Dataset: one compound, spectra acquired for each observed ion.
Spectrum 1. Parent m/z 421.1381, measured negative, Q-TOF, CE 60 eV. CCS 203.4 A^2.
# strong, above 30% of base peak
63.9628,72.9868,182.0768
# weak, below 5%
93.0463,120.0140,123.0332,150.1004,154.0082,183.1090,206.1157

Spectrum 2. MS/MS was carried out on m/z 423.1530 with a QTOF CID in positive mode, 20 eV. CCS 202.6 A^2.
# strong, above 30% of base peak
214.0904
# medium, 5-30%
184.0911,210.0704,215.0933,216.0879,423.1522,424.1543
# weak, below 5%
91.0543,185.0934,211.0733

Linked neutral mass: 422.1454 from 421.1381 as [M-H]-; 422.1457 from 423.1530 as [M+H]+
- Molecular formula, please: C19H26N4O3S2
- For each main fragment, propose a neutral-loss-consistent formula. from the [M+H]+ precursor, 214.0904 C10H16NO2S+; 210.0704 C9H12N3OS+; 184.0911 C8H14N3S+
- Assigned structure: O=C(NCCCS(=O)(=O)Cc1ccccc1)Nc1nnc(C2CCCCC2)s1
